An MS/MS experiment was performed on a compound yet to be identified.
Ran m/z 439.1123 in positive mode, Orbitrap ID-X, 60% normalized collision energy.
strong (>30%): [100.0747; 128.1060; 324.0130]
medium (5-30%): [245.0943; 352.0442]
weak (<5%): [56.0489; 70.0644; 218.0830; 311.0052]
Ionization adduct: [M+H]+. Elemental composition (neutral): C22H23BrN4O. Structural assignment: Brc1ccc(-c2cn3c4ccccc4nc3n2CCCN2CCOCC2)cc1.
